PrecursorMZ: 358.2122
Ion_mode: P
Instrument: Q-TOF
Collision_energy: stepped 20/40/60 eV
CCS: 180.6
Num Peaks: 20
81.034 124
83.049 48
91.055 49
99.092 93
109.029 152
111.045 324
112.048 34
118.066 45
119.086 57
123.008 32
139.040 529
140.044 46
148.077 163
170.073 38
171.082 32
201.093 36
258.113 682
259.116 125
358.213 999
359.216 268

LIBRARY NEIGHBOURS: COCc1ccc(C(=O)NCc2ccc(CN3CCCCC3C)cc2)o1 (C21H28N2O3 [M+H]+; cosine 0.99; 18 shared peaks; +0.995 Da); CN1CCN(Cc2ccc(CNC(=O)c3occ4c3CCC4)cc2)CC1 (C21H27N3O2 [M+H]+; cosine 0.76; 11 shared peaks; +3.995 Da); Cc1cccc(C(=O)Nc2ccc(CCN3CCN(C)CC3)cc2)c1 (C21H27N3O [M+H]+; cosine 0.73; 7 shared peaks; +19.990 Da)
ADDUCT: [M+H]+
CANDIDATE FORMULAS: C20H27N3O3 (-0.9 ppm), C16H31F3NO2P (+1.3 ppm), C13H27N9OS (-2.8 ppm), C15H30F3N3OS (-3.5 ppm), C16H23N9O (+6.6 ppm); 40 CHNOPSFCl formulas within 10 ppm
FORMULA: C20H27N3O3
FRAGMENTS: 258.113 C15H16NO3+; 148.077 C9H10NO+; 139.040 C7H7O3+; 111.045 C6H7O2+; 109.029 C6H5O2+
DIAGNOSTIC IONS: 91.055 = benzyl/tropylium
GROUPS: amide, methoxy, tertiary amine, benzene ring, piperazine, furan
SMILES: N1(Cc2ccc(CNC(=O)c3ccc(COC)o3)cc2)CCN(C)CC1
